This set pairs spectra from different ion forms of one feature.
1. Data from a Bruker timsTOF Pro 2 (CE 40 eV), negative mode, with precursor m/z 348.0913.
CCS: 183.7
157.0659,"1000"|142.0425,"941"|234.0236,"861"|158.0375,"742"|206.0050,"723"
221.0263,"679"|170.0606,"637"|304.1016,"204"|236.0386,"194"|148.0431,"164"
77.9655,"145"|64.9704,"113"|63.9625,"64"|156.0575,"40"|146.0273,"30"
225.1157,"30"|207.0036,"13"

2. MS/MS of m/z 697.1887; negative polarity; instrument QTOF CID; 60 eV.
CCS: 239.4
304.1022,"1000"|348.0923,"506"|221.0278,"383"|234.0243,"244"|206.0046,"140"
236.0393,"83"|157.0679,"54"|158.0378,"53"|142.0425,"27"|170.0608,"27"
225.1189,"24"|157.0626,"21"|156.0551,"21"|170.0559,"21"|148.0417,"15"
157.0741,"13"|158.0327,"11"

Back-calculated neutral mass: 349.0986 from 348.0913 as [M-H]-, 349.0980 from 697.1887 as [2M-H]-.
1. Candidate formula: C17H19NO5S
2. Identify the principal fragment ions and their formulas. from the [M-H]- precursor, 304.1016 C16H18NO3S-, 234.0236 C11H8NO3S-, 221.0263 C11H9O3S-, 157.0659 C11H9O-, 142.0425 C10H6O-
3. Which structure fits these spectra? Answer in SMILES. COc1ccc(S(=O)(=O)N2CCC(C(=O)O)CC2)c2ccccc12
4. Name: 1-[(4-methoxynaphthalen-1-yl)sulfonyl]piperidine-4-carboxylic acid
